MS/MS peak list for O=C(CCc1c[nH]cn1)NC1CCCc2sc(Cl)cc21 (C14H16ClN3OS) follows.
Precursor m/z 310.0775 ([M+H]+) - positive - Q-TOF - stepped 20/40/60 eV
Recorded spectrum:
m/z	171.0039	123.0562	136.0349	135.0275	140.0827	81.0451	91.0551	310.0775	95.0609	137.0186	130.9725	134.0196
int	100	55	53	47	45	21	12	11	10	5	5	4
assignment	C8H8ClS+	-	C8H8S+	C8H7S+	C6H10N3O+	C4H5N2+	-	C14H17ClN3OS+	C5H7N2+	-	C5H4ClS+	C8H6S+
